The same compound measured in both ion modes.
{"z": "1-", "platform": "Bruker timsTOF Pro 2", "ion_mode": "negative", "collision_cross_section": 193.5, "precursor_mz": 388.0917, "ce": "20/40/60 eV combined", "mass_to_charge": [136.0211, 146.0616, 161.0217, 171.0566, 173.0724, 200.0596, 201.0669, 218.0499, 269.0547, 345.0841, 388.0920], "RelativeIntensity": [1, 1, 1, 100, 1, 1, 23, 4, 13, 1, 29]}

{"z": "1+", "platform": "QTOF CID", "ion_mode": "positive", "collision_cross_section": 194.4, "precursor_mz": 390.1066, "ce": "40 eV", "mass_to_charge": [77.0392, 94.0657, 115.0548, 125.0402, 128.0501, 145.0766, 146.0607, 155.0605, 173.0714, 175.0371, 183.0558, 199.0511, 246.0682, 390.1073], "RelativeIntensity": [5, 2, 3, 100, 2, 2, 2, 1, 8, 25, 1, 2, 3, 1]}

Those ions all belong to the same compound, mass 389.0990 from 388.0917 as [M-H]-; 389.0993 from 390.1066 as [M+H]+.
Formula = C19H14F3N3O3
Fragments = from the [M-H]- precursor, 201.0669 C11H9N2O2-; 171.0566 C10H7N2O-
Smiles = O=C(NCc1ccc(OC(F)F)c(F)c1)c1ccc(=O)n(-c2ccccc2)n1
